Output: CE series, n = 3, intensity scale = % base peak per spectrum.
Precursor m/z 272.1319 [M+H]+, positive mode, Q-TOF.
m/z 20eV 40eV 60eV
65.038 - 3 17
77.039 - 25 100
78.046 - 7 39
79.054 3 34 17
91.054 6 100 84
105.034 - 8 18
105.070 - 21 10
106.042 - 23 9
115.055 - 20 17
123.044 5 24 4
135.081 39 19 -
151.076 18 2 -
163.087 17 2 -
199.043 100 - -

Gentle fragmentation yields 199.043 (C9H11O3S+) as the main ion, while stronger fragmentation makes 77.039 (C6H5+) the main ion.
Fragment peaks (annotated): 199.043 C9H11O3S+; 135.081 C9H11O+; 115.055 C9H7+; 106.042 C7H6O+; 105.070 C8H9+; 105.034 C7H5O+; 91.054 C7H7+; 79.054 C6H7+. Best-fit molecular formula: C13H21NO3S. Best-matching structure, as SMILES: CCOc1ccc(S(=O)(=O)NCC(C)C)cc1C.
